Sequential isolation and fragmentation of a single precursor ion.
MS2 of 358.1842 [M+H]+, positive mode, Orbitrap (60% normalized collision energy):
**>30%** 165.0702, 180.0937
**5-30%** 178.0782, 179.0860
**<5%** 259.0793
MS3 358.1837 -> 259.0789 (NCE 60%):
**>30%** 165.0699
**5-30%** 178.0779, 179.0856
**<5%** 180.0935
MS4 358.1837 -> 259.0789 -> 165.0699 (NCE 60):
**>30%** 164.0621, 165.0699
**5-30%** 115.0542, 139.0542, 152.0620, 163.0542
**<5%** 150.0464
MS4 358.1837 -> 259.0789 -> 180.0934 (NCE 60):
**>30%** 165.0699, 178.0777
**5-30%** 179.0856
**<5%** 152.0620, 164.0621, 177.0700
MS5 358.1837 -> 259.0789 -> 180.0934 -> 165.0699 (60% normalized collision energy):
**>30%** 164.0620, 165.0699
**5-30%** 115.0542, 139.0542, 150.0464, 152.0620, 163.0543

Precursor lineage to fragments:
C21H28NO2S+ -(C6H13N)-> C15H15O2S+ -(CH3O2S)-> C14H12+ -(CH3)-> C13H9+
Empirical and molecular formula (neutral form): C21H27NO2S. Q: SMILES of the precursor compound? Cc1ccc(C(NC2CCCCC2)c2cccc(S(C)(=O)=O)c2)cc1.
